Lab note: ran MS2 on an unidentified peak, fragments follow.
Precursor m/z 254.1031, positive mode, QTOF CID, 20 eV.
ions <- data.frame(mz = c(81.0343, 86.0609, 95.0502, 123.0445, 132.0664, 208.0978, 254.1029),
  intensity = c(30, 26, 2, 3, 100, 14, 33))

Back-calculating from [M+H]+, 254.1031 - 1.0073 yields a neutral mass of 253.0958 Da.
Searched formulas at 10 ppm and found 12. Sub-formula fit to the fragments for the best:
C9H16FNO6 -1.4 ppm, 80%
C12H15NO5 +3.2 ppm, 100%
C7H16ClN5O3 +6.5 ppm, 80%
Top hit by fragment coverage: C12H15NO5 [+3.2 ppm, RDBE 6]
Fragment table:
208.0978 C11H14NO3+, loss of formic acid (or H2O + CO) (CH2O2)
132.0664 C5H10NO3+, loss of C7H6O2
123.0445 C7H7O2+, loss of C5H9NO3
86.0609 C4H8NO+, loss of C8H8O4
81.0343 C5H5O+, loss of C7H11NO4
Spectrum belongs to 4-[3-(furan-2-yl)propanoyl]morpholine-2-carboxylic acid (C12H15NO5); structure given as O=C(O)C1CN(C(=O)CCc2ccco2)CCO1.
